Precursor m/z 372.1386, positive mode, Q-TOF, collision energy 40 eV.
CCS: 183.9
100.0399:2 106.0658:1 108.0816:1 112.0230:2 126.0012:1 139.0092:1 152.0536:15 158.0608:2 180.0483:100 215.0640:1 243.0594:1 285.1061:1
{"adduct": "[M+H]+", "formula": "C19H21N3O3S", "fragments": "180.0483 C9H10NOS+; 152.0536 C8H10NS+", "groups": "amide; carbamate; benzene ring; thiazole", "smiles": "s1c(CC2CC2)nc(C)c1C(=O)Nc1ccc(CN2CCOC2=O)cc1"}
